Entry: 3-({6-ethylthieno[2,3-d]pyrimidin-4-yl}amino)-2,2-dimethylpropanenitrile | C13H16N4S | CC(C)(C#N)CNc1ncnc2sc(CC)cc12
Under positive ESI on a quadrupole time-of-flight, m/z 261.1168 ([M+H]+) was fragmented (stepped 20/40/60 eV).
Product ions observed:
mz|norm. int.
110.019|3
122.007|15
136.022|6
137.024|10
148.010|3
149.018|21
151.033|7
163.033|10
164.041|64
166.043|5
177.036|4
178.044|6
192.060|36
193.067|27
194.065|6
261.117|100
